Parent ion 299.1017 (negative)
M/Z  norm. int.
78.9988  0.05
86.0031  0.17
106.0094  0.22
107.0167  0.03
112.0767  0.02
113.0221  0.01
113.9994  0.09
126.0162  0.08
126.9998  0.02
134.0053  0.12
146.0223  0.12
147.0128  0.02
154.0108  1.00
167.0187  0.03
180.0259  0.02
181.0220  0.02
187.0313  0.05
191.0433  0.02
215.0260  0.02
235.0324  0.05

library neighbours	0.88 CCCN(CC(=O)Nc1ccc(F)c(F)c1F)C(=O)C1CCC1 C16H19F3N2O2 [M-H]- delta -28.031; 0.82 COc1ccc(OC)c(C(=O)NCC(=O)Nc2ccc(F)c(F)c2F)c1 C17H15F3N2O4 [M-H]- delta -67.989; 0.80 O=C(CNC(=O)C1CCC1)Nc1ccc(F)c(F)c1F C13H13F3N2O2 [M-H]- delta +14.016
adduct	[M-H]-
formula	C14H15F3N2O2
fragments	154.0108 C7H2F2NO-; 146.0223 C6H3F3N-; 134.0053 C7HFNO-; 126.0162 C6H2F2N-; 106.0094 C6HFN-
smiles	CN(CC(=O)Nc1ccc(F)c(F)c1F)C(=O)C1CCC1
instrument	Bruker timsTOF Pro 2
collision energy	60 eV
ccs	166.2
